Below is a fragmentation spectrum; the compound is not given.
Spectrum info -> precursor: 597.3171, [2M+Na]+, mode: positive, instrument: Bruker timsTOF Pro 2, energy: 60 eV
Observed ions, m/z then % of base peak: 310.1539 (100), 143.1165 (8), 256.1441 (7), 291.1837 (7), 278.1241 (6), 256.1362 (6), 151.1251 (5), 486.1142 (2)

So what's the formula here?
C16H21N3O2
Best-matching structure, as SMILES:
COCC(Cc1ccccc1)N(C)C(=O)c1cnn(C)c1
